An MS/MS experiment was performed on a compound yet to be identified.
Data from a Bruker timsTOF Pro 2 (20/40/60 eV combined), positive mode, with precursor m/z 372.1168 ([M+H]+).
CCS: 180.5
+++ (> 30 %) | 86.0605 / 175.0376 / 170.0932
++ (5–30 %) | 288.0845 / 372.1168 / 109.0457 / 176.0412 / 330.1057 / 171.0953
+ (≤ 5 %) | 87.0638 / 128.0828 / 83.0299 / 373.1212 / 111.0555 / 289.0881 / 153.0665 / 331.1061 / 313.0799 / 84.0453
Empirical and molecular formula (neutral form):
C16H16F3N3O4
Any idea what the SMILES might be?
C1OCCN(C(=O)Cc2cccc(OC(F)(F)F)c2)C1c1noc(C)n1
